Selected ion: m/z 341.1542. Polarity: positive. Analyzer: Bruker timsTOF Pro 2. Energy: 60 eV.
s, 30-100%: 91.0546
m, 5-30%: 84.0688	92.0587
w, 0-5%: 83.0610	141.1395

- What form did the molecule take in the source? [M+H]+
- Monoisotopic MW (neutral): 340.1457
- Give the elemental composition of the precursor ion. C16H25N2O4S+
- Major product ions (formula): 91.0546 C7H7+, 84.0688 C4H8N2+, 83.0610 C4H7N2+
- Annotation, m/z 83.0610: C4H7N2+
- Which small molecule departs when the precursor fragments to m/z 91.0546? C9H18N2O4S
- Is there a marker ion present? 91.0546 = benzyl/tropylium
- Elemental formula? C16H24N2O4S
- Rings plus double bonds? 6
- Substructures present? carboxylic acid; tertiary amine; sulfonamide; benzene ring; piperazine
- Proposed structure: CCCC(C(=O)O)N1CCN(S(=O)(=O)Cc2ccccc2)CC1
